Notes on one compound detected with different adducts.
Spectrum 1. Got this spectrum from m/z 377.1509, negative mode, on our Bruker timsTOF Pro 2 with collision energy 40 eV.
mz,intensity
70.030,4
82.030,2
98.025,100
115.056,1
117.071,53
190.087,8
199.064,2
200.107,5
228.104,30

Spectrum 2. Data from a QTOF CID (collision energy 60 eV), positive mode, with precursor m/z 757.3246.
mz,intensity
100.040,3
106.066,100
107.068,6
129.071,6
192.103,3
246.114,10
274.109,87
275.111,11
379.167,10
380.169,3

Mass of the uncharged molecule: 378.1582 from 377.1509 as [M-H]-; 378.1587 from 757.3246 as [2M+H]+.
formula: C22H22N2O4
fragments: from the [M-H]- precursor, 228.104 C14H14NO2-; 200.107 C13H14NO-; 190.087 C11H12NO2-; 117.071 C9H9-; 98.025 C4H4NO2-
smiles: c1cccc(C2CN(C(=O)C3CC(=O)N(c4ccccc4)C3)CC2C(=O)O)c1
